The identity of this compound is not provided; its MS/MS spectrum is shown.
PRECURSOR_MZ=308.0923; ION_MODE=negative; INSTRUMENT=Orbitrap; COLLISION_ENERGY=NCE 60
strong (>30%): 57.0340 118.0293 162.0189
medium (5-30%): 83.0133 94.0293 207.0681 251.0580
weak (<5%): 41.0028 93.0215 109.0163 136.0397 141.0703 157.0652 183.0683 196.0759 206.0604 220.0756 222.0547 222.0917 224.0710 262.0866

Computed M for [M-H]-: 308.0923 + 1.0073 = 309.0996
Within 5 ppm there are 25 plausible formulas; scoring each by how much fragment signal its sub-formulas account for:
C16H17F2NOS -1.0 ppm, 91%
C13H16ClN5O2 +1.0 ppm, 99%
C12H16N5O3P +1.6 ppm, 99%
C18H15NO4 -1.7 ppm, 100%
C11H12FN7O3 +3.3 ppm, 99%
Assigned: C18H15NO4; ppm error -1.7; rings + double bonds 12.
Fragment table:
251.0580 C15H9NO3-, loss of C3H5O
224.0710 C14H10NO2-, loss of C4H4O2
162.0189 C8H4NO3-, loss of C10H10O
118.0293 C7H4NO-, loss of C11H10O3
57.0340 C3H5O-, loss of C15H9NO3
41.0028 C2HO-, loss of C16H13NO3
Substructures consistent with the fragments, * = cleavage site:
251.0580 *C(c1ccccc1)c1c(O)c2ncccc2oc1=O
162.0189 *c1c(O)c2ncccc2oc1=O
57.0340 *CC(C)=O
We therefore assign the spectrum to C(CC(C)=O)(c1ccccc1)c1c(O)c2ncccc2oc1=O, a compound of formula C18H15NO4.
